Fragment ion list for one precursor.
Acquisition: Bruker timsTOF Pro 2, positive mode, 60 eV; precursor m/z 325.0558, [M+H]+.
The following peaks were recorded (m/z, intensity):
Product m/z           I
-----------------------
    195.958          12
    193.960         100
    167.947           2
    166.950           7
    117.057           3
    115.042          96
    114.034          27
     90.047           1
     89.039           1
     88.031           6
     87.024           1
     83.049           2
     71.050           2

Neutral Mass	324.0473
Precursor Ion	C14H18BrN2O2+
Fragments	193.960 C8H5BrN+, 166.950 C7H4Br+, 115.042 C8H5N+, 114.034 C8H4N+
Formula	C14H17BrN2O2
Rdbe	7
Groups	alcohol, tertiary amine, nitrile, benzene ring, aryl bromide
Smiles	CN(Cc1cc(C#N)ccc1Br)C1(CO)CCOC1
